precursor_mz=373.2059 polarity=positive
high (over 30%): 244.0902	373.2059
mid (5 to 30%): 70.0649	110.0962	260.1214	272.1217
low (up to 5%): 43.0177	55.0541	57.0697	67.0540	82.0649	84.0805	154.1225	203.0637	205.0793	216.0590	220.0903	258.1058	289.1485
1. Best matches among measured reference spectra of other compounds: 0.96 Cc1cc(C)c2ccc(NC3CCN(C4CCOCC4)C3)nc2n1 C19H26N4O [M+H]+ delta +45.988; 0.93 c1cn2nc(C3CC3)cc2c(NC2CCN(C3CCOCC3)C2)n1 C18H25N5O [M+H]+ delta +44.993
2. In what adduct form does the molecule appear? [M+H]+
3. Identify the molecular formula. C20H28N4OS
4. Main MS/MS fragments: 272.1217 C15H18N3S+; 244.0902 C13H14N3S+; 70.0649 C4H8N+
5. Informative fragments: 70.0649 = pyrrolinium (proline/pyrrolidine immonium)
6. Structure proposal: Cc1nc(NC2CCN(C3CCOCC3)C2)c2c3c(sc2n1)CCCC3
7. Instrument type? Orbitrap ID-X
8. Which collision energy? stepped or merged NCE 20/60
